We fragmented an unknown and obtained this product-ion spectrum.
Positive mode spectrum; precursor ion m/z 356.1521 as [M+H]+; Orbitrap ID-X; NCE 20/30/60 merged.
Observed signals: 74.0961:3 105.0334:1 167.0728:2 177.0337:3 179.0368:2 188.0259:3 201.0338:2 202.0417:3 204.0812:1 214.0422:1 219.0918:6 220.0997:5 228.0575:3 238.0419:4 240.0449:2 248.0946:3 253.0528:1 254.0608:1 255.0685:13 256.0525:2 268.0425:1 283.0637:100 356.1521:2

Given [M+H]+, one obtains M = 356.1521 - 1.0073 = 355.1448 Da.
Elemental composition C20H22ClN3O (-0.9 ppm, RDBE 11), picked from 28 formulas within 5 ppm.
Annotated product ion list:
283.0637 C16H12ClN2O+, loss of diethylamine (C4H11N)
255.0685 C15H12ClN2+, loss of C5H11NO
238.0419 C15H9ClN+, loss of C5H14N2O
220.0997 C15H12N2+, loss of C5H11ClNO
219.0918 C15H11N2+, loss of C5H12ClNO
Substructures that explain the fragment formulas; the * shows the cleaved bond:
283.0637 *Cc1cc(Nc2ccnc3cc(Cl)ccc23)ccc1O
255.0685 *c1ccc(Nc2ccnc3cc(Cl)ccc23)cc1*
Compound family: Quinolines and derivatives / Aminoquinolines and derivatives
The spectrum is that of amodiaquine, C20H22ClN3O, SMILES C(c1cc(Nc2ccnc3cc(Cl)ccc23)ccc1O)N(CC)CC.
